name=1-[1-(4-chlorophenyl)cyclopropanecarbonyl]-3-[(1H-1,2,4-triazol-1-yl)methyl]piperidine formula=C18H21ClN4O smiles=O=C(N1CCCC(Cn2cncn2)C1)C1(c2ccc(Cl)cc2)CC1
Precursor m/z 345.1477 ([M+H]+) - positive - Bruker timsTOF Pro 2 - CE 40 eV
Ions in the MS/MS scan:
strong (>30%): 151.0320 [C9H8Cl+] 116.0626 [C9H8+] 115.0550 [C9H7+]
Ion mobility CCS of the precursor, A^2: 182.2
